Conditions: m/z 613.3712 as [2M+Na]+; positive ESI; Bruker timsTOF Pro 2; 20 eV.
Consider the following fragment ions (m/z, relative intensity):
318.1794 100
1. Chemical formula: C15H25N3O3
2. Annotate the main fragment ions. 318.1794 C15H25N3NaO3+
